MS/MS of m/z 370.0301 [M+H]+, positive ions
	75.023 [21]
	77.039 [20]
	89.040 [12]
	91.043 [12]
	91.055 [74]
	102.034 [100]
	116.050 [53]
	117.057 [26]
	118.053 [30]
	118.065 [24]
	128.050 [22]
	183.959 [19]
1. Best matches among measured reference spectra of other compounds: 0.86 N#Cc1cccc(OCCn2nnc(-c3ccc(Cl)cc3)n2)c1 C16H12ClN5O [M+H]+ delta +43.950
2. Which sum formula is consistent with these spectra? C16H12BrN5O
3. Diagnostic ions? 77.039 = phenyl
4. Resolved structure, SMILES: N#Cc1cccc(OCCn2nnc(-c3ccc(Br)cc3)n2)c1
5. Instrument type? Bruker timsTOF Pro 2
6. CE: 60 eV
7. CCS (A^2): 174.4
